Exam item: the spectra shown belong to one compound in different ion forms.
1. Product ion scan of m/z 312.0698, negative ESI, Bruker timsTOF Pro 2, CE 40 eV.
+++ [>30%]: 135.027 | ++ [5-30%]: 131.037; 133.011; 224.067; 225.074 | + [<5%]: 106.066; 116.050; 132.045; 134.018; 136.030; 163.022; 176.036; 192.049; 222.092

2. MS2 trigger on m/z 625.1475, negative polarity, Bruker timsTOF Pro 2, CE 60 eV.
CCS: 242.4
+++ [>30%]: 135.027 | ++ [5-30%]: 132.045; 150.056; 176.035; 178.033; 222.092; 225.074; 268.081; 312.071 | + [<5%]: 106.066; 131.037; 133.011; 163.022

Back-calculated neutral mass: 313.0771 from 312.0698 as [M-H]-, 313.0774 from 625.1475 as [2M-H]-.
1. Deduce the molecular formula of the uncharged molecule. C17H15NO3S
2. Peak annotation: from the [M-H]- precursor, 222.092 C15H12NO-, 135.027 C8H7S-, 133.011 C8H5S-, 132.045 C8H6NO-, 131.037 C8H5NO-
3. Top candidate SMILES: O=C(O)c1cccc(CNC(=O)C2CSc3ccccc32)c1
4. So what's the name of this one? 3-{[(2,3-dihydro-1-benzothiophen-3-yl)formamido]methyl}benzoic acid
